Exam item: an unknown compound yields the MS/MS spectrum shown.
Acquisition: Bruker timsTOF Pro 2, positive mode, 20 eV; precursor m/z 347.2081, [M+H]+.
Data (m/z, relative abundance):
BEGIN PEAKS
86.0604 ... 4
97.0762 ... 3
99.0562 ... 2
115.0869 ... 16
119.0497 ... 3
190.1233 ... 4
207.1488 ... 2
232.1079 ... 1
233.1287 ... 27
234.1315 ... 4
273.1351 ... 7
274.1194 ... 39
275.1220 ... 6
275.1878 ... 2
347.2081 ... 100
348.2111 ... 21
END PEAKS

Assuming [M+H]+, what neutral mass results? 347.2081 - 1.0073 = 346.2008 Da.
At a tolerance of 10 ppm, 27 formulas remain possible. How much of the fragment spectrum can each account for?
C18H26N4O3 +1.0 ppm, 78%
C11H26N10OS -1.0 ppm, 78%
C11H23FN10O2 +5.4 ppm, 80%
Rather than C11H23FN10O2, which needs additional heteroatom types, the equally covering C18H26N4O3 is selected (+1.0 ppm, RDBE 8).
What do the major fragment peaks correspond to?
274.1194 C14H16N3O3+, loss of C4H11N
273.1351 C14H17N4O2+, loss of C4H10O
233.1287 C13H17N2O2+, loss of C5H10N2O
190.1233 C12H16NO+, loss of C6H11N3O2
115.0869 C5H11N2O+, loss of C13H16N2O2
86.0604 C4H8NO+, loss of C14H19N3O2
With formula C18H26N4O3, the structure that explains the spectrum is CCC(C)NC(=O)c1cccc(CNC(=O)N2CCNC(=O)CC2)c1.
